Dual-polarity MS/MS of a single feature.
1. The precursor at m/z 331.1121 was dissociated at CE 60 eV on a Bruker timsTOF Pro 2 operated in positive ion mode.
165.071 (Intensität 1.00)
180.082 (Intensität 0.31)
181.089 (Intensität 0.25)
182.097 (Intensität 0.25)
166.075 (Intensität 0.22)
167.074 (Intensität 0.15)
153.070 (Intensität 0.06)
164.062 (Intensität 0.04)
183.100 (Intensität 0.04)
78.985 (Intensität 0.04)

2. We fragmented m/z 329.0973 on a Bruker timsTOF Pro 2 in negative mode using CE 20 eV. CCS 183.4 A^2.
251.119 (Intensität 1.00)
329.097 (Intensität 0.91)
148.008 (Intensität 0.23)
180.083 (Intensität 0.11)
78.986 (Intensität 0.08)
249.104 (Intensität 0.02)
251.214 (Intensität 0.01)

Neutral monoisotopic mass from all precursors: 330.1048 from 331.1121 as [M+H]+; 330.1046 from 329.0973 as [M-H]-.
{"formula": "C17H18N2O3S", "fragments": "from the [M-H]- precursor, 251.119 C16H15N2O-, 180.083 C13H10N-, 148.008 C4H6NO3S-, 78.986 CH3O2S-", "smiles": "CC(NS(C)(=O)=O)C(=O)Nc1ccc2c(c1)Cc1ccccc1-2"}
